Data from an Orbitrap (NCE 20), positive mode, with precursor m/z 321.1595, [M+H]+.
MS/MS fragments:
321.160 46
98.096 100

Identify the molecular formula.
C20H20N2O2
The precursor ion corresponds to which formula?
C20H21N2O2+
Which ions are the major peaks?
98.096 C6H12N+
What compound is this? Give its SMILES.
O=C(CN1CCCCC1)Nc1cccc2c1C(=O)c1ccccc1-2
